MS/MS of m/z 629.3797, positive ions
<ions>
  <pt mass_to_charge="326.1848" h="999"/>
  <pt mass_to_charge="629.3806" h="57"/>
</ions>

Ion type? [2M+Na]+. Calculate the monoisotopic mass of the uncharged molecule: 303.1947. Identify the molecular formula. C17H25N3O2. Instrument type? Bruker timsTOF Pro 2. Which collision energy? 20 eV. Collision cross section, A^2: 264.3.
